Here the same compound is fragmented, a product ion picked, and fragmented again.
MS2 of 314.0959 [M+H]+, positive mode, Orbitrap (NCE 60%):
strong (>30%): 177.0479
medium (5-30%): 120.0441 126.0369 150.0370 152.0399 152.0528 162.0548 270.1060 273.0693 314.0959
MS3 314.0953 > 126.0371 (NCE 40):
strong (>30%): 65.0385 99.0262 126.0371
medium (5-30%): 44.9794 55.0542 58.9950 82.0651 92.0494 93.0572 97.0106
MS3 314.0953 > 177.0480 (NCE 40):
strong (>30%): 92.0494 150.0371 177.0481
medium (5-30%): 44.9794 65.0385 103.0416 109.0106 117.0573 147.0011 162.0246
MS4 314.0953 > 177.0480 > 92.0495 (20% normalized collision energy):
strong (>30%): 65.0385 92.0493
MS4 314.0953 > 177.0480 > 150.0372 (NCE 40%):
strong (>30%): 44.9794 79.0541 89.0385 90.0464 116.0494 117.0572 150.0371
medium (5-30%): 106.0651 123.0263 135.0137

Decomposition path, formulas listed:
C16H16N3O2S+ -(C7H7NO2)-> C9H9N2S+ -(C3H3NS)-> C6H6N+
C16H16N3O2S+ -(C7H7NO2)-> C9H9N2S+ -(CHN)-> C8H8NS+
{"formula": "C16H15N3O2S", "smiles": "Cc1nc(Nc2ccc(C(=O)O)cc2)c2c(C)c(C)sc2n1"}
